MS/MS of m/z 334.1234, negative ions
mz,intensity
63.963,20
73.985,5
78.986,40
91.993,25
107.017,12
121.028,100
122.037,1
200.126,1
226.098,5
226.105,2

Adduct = [M-H]-
Formula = C16H21N3O3S
Precursor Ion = C16H20N3O3S-
Groups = amide, sulfone, benzene ring, pyrazole
Smiles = Cc1ccccc1CCc1cc(NC(=O)C(C)S(C)(=O)=O)[nH]n1
Name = 2-methanesulfonyl-N-{3-[2-(2-methylphenyl)ethyl]-1H-pyrazol-5-yl}propanamide
Instrument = Bruker timsTOF Pro 2
Collision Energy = 60 eV
Ccs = 188.0
